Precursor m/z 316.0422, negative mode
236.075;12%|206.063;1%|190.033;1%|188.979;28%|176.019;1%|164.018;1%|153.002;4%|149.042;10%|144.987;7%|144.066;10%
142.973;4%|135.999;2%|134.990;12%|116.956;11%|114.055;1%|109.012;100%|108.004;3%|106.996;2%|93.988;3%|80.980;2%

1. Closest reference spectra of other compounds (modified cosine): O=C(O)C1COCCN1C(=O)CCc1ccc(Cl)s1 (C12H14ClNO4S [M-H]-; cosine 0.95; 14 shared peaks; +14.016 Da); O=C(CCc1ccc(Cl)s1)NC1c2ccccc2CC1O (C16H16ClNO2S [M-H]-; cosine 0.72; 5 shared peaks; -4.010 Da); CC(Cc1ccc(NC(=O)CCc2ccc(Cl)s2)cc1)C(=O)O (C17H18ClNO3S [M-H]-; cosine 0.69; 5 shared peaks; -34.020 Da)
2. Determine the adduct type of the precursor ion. [M-H]-
3. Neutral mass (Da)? 317.0489
4. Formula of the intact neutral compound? C13H16ClNO4S
5. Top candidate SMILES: C(=O)(CCc1ccc(Cl)s1)N1CCOC(CC(=O)O)C1
6. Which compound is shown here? 2-{4-[3-(5-chlorothiophen-2-yl)propanoyl]morpholin-2-yl}acetic acid
7. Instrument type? Bruker timsTOF Pro 2
8. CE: 40 eV
9. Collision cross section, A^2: 172.0
